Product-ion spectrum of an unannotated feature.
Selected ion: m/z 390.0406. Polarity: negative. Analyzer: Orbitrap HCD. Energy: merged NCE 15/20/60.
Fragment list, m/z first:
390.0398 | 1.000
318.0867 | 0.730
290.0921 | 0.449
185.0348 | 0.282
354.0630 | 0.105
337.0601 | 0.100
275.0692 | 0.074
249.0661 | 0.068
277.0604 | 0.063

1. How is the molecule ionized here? [M-H]-
2. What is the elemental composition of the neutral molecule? C18H15Cl2N3O3
3. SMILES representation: Cc1noc(C)c1-c1cc(Cl)c(Nc2ccccc2C(=O)NO)c(Cl)c1
